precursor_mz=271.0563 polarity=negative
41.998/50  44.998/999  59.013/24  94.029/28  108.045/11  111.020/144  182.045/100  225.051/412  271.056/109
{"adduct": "[M+HCOO]-", "formula": "C9H10N2O5", "fragments": "225.051 C9H9N2O5-, 182.045 C8H8NO4-, 111.020 C4H3N2O2-", "neutral_losses": "CH2O2 (formic acid from the adduct) to 225.051", "smiles": "O=c1ccn2c(n1)OC1C(O)C(CO)OC12", "instrument": "Orbitrap ID-X", "collision_energy": "stepped or merged NCE 15/20/60"}
